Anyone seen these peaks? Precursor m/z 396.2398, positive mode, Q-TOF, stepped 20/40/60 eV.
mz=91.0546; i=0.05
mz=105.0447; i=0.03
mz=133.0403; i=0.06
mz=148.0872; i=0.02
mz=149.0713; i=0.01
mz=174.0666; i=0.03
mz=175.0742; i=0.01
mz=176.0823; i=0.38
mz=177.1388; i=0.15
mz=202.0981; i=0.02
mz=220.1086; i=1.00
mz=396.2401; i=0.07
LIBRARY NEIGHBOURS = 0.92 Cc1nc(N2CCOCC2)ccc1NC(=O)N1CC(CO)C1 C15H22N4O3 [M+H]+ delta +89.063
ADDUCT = [M+H]+
CANDIDATE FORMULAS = C22H29N5O2 (+1.0 ppm), C19H30FN5O3 (-1.9 ppm), C14H33N7O4S (+2.7 ppm), C19H39ClNO3P (-7.8 ppm), C17H35ClFN5S (+10.0 ppm); 36 CHNOPSFCl formulas within 10 ppm
FORMULA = C22H29N5O2
GROUPS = tertiary amine, urea, benzene ring, pyridine, piperazine, morpholine
SMILES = Cc1nc(N2CCOCC2)ccc1NC(=O)N1CCN(Cc2ccccc2)CC1
